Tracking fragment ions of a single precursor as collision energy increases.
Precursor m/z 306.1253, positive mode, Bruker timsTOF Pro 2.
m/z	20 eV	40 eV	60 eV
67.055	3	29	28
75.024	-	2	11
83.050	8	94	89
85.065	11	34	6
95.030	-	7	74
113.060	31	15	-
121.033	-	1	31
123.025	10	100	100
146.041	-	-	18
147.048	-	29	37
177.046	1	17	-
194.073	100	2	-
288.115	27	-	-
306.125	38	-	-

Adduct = [M+H]+
Fragments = 288.115 C15H15FN3O2+; 194.073 C9H9FN3O+; 177.046 C9H6FN2O+; 113.060 C6H9O2+; 95.030 C6H4F+; 85.065 C5H9O+; 83.050 C5H7O+; 67.055 C5H7+
Formula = C15H16FN3O3
Name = N-{[5-(2-fluorophenyl)-1,2,4-oxadiazol-3-yl]methyl}-5-methyloxolane-3-carboxamide
Smiles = c1cccc(-c2nc(CNC(=O)C3COC(C)C3)no2)c1F
